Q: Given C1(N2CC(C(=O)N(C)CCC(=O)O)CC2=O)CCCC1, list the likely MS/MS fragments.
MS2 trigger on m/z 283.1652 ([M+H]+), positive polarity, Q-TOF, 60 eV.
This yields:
69.070 12
84.046 46
86.060 31
98.061 29
98.097 56
101.024 9
104.071 13
112.076 14
113.021 3
114.056 16
126.056 100
155.080 16
181.078 6
